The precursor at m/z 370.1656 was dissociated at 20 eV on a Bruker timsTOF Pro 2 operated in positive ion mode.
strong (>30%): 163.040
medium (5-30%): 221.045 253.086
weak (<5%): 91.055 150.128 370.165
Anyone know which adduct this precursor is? [M+H]+
Formula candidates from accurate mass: C12H25F2N7S2 (+0.6 ppm), C21H23NO5 (+1.9 ppm), C15H32NO3PS2 (+6.0 ppm); 67 CHNOPSFCl formulas within 10 ppm
Elemental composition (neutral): C21H23NO5
Give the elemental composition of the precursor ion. C21H24NO5+
Ring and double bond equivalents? 11
Assigned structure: CC(C)N(Cc1ccccc1)C(=O)COC(=O)c1ccc2c(c1)OCCO2
Proposed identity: [benzyl(propan-2-yl)carbamoyl]methyl 2,3-dihydro-1,4-benzodioxine-6-carboxylate
